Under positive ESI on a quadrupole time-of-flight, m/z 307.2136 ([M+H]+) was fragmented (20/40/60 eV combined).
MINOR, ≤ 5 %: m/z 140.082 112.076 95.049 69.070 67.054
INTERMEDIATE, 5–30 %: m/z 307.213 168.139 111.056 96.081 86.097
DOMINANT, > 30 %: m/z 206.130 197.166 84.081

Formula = C16H26N4O2
Rdbe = 6
Name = 1-{[(5-cyclopropyl-1,3,4-oxadiazol-2-yl)methyl]amino}-N-(2-methylpropyl)cyclopentane-1-carboxamide
Smiles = CC(C)CNC(=O)C1(NCc2nnc(C3CC3)o2)CCCC1
